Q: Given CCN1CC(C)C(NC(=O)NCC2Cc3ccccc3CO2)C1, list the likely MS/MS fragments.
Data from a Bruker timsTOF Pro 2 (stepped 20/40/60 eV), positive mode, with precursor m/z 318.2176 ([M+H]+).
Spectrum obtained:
strong (>30%): 112.113 [C7H14N+] 129.139 [C7H17N2+] 155.119 [C8H15N2O+] 318.218 [C18H28N3O2+]
medium (5-30%): 82.066 [C5H8N+] 84.081 [C5H10N+] 105.070 [C8H9+] 110.097 [C7H12N+] 113.072 [C5H9N2O+] 117.070 [C9H9+] 129.070 [C10H9+] 155.061 [C10H7N2+] 156.069 [C10H8N2+] 184.087 210.103 238.134 [C15H16N3+]
